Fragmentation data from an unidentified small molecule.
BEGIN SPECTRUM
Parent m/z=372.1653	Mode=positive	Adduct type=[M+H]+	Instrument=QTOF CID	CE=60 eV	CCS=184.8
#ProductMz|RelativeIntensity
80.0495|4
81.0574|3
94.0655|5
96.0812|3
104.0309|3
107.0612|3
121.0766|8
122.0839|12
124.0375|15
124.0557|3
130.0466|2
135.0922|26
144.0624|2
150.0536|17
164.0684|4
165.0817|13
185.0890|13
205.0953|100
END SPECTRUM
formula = C16H20F3N5O2
smiles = Cc1nn(CC(F)(F)F)c(C)c1C(C)C(=O)NCc1nc(C2CC2)no1
